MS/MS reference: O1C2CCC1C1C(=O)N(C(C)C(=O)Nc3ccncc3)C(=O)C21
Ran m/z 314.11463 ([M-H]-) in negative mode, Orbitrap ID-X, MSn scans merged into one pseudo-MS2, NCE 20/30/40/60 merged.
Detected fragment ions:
mz,intensity,formula
41.99839,28,CNO-
122.02482,75,C6H4NO2-
138.05608,48,C7H8NO2-
166.05091,100,C8H8NO3-
258.08809,28,C13H12N3O3-
270.08809,34,C14H12N3O3-
296.10373,37,C16H14N3O3-
314.11422,38,C16H16N3O4-
